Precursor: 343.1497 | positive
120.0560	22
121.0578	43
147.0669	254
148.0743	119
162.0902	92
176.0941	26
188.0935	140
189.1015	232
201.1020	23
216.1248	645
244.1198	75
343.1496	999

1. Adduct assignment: [M+H]+
2. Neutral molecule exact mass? 342.1416
3. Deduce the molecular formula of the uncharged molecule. C14H17F3N6O
4. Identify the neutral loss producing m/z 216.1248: C3H4F3NO
5. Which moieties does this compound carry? amide; pyrrolidine; pyrazole; pyrimidine; trifluoromethyl
6. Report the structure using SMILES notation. Cc1nc(N2CCCC2C(=O)NCC(F)(F)F)c2cnn(C)c2n1
7. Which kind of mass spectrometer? Bruker timsTOF Pro 2
8. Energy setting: 20/40/60 eV combined
9. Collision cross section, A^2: 173.6
